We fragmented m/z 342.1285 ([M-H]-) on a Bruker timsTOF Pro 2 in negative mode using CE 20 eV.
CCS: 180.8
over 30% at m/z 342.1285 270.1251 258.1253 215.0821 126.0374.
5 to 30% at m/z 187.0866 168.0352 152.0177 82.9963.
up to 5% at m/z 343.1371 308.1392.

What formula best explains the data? C18H21N3O2S
Anyone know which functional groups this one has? lactam, urea, benzene ring, thiophene
Any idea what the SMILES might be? CC(NC(=O)NCc1cccc(N2CCCC2=O)c1)c1cccs1
